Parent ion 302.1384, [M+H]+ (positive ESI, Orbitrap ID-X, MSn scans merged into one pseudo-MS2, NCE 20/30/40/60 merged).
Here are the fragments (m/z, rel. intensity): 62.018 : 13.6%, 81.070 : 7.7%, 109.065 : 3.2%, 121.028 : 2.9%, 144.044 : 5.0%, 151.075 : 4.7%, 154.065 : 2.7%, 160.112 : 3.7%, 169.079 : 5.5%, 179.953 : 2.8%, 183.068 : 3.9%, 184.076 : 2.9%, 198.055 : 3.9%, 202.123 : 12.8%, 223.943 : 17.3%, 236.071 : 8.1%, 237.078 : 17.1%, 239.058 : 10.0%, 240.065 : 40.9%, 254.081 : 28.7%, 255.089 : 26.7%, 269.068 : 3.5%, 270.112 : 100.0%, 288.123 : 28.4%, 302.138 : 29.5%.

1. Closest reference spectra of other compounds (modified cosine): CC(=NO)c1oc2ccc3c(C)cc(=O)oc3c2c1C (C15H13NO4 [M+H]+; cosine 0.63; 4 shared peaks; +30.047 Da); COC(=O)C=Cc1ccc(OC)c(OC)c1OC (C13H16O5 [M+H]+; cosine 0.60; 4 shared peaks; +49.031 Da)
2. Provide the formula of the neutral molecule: C17H19NO4
3. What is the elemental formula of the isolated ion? C17H20NO4+
4. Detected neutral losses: CH4O (methanol) to 270.112
5. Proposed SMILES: COC(=O)c1c(O)cc(C(C)(C)C)n(-c2ccccc2)c1=O
